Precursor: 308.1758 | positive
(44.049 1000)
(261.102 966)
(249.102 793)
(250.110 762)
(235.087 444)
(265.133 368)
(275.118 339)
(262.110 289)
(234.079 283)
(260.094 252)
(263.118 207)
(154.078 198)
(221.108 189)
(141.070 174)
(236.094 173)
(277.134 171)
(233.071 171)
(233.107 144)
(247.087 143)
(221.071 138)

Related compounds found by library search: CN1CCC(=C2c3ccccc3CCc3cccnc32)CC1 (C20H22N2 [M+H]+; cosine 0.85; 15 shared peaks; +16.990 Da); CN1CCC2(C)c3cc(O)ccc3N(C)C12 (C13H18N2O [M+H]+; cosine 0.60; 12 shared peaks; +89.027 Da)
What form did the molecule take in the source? [M+H]+
Write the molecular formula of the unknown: C19H21N3O
For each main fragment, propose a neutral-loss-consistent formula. 261.102 C17H13N2O+, 250.110 C16H14N2O+, 249.102 C16H13N2O+, 235.087 C15H11N2O+, 44.049 C2H6N+
Compound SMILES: CN1CCC(=C2c3ccccc3CCn3c(C=O)cnc32)CC1
What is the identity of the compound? Alcaftadine
Instrument: Orbitrap ID-X
Which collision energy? 60% (normalized)
